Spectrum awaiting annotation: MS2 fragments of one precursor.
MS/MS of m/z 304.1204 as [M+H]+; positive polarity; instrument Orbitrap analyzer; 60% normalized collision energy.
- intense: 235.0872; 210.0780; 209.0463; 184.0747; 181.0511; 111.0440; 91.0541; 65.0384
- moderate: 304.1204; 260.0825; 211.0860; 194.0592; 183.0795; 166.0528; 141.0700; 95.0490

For [M+H]+ the neutral molecule weighs 304.1204 - 1.0073 = 303.1131.
Of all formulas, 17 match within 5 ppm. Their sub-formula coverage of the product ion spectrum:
C14H14FN5O2 -0.1 ppm, 94%
C9H15ClFN9 +2.7 ppm, 94%
C17H13N5O +3.7 ppm, 94%
C9H14F5N5O +4.2 ppm, 87%
Rather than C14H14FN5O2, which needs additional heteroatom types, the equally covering C17H13N5O is selected (+3.7 ppm, RDBE 14).
Product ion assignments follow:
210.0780 C11H8N5+, loss of C6H6O
209.0463 C11H5N4O+, loss of C6H9N
181.0511 C10H5N4+, loss of C7H9NO
141.0700 C11H9+, loss of C6H5N5O
95.0490 C6H7O+, loss of C11H7N5
65.0384 C5H5+, loss of C12H9N5O
Fragment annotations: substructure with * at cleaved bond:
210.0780 *c1ccc(-c2[nH]nc3ncnc(N)c23)cc1
209.0463 *Oc1ccc(-c2[nH]nc3ncnc(*)c23)cc1
95.0490 *Oc1ccccc1
Confirmed: c1ccccc1Oc1ccc(-c2[nH]nc3ncnc(N)c23)cc1 (C17H13N5O).
Assigned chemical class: Diphenylethers
